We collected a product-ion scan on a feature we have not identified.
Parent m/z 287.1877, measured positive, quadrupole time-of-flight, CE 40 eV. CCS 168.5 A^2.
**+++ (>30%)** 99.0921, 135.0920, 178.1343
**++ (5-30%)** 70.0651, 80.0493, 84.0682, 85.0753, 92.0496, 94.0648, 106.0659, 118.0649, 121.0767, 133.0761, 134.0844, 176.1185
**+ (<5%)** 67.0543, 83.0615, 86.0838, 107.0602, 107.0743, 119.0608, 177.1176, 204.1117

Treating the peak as [M+H]+ leaves a neutral of 287.1877 - 1.0073 = 286.1804 Da.
10 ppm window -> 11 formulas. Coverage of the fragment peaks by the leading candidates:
C13H23FN4O2 -0.3 ppm, 92%
C14H27N2O2P -2.1 ppm, 96%
C16H22N4O +3.7 ppm, 100%
C13H26N4OS -8.1 ppm, 92%
C9H19FN10 +9.1 ppm, 100%
Explained-intensity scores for C16H22N4O and C9H19FN10 are indistinguishable; the molecular formula is C16H22N4O (+3.7 ppm, RDBE 8).
So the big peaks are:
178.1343 C10H16N3+, loss of C6H7NO
176.1185 C10H14N3+, loss of C6H9NO
135.0920 C8H11N2+, loss of C8H12N2O
99.0921 C5H11N2+, loss of C11H12N2O
92.0496 C6H6N+, loss of C10H17N3O
Fragment-to-structure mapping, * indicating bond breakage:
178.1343 *N1CCN(Cc2ccccn2)CC1
176.1185 *N1CCN(Cc2ccccn2)CC1
99.0921 *CN1CCN(*)CC1
92.0496 *Cc1ccccn1
Answer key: N-(cyclopent-3-en-1-yl)-4-[(pyridin-2-yl)methyl]piperazine-1-carboxamide (C16H22N4O); SMILES O=C(NC1CC=CC1)N1CCN(Cc2ccccn2)CC1
